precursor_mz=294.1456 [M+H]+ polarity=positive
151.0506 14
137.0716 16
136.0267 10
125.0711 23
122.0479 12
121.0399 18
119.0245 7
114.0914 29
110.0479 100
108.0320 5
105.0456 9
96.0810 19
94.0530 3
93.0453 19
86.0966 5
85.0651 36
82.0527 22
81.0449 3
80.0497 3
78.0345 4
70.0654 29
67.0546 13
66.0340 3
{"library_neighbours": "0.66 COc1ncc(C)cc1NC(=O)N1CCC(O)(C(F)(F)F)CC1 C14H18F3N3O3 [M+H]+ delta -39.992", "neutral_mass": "293.1376", "formula": "C14H19N3O4", "fragments": "125.0711 C6H9N2O+, 114.0914 C6H12NO+, 110.0479 C5H6N2O+, 85.0651 C5H9O+, 70.0654 C4H8N+", "rdbe": "7", "smiles": "COc1ccc(NC(=O)CN2CCCCC(O)C2=O)cn1", "name": "2-(3-hydroxy-2-oxoazepan-1-yl)-N-(6-methoxypyridin-3-yl)acetamide", "instrument": "Bruker timsTOF Pro 2", "collision_energy": "60 eV", "ccs": "171.4"}
